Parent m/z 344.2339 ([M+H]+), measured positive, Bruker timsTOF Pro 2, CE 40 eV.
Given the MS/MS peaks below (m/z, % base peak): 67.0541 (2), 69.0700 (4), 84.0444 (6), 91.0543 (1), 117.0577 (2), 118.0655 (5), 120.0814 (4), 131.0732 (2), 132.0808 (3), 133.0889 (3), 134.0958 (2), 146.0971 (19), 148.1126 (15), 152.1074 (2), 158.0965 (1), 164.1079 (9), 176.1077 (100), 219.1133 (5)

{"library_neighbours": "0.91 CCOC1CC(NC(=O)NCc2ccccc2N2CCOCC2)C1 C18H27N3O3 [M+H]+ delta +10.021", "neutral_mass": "343.2260", "candidate_formulas": "C13H29N9S (-0.1 ppm), C20H29N3O2 (+1.9 ppm), C10H27F2N9O2 (+3.0 ppm), C17H33N3O2S (-7.9 ppm); 21 CHNOPSFCl formulas within 10 ppm", "formula": "C20H29N3O2", "fragments": "176.1077 C11H14NO+, 164.1079 C10H14NO+, 148.1126 C10H14N+, 146.0971 C10H12N+, 84.0444 C4H6NO+", "groups": "aniline nitrogen, urea, benzene ring, morpholine", "smiles": "O=C(NCc1ccccc1N1CCOCC1)N(C1CCCC1)C1CC1"}
